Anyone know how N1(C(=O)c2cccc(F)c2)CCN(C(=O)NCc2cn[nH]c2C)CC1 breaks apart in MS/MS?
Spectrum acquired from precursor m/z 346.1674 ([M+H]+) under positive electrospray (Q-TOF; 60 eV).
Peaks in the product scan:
66.035 = 21, 68.051 = 64 "C4H6N+", 83.061 = 175 "C4H7N2+", 95.030 = 245 "C6H4F+", 95.061 = 1000, 123.025 = 287 "C7H4FO+"
